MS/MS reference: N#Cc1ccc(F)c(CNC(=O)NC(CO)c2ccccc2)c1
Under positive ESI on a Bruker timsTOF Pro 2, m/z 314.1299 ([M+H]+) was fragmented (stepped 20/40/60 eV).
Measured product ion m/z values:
strong (>30%): 194.0731 134.0407 121.0654 103.0548
medium (5-30%): 120.0816 107.0297 79.0549 77.0396
Collision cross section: 171.3
